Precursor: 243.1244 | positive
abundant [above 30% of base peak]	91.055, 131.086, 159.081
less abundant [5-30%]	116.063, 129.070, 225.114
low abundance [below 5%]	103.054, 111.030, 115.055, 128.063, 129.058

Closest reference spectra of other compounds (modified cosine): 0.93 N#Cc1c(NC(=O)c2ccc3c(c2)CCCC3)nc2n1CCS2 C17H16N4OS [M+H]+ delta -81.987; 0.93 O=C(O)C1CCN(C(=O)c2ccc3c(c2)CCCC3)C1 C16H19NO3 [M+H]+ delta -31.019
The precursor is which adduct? [M+H]+
Mass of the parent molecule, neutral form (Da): 242.1168
Candidate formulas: C13H14N4O (+1.5 ppm), C8H14F4N4 (+6.9 ppm), C12H18O5 (+7.0 ppm); 11 CHNOPSFCl formulas within 10 ppm
Assigned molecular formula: C13H14N4O
Which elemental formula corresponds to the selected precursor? C13H15N4O+
Main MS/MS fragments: 159.081 C11H11O+; 131.086 C10H11+; 129.070 C10H9+; 116.063 C9H8+; 91.055 C7H7+
Q: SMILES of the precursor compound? O=C(Nc1nnc[nH]1)c1ccc2c(c1)CCCC2
Which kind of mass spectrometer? Bruker timsTOF Pro 2
Energy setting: 40 eV
CCS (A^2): 159.1
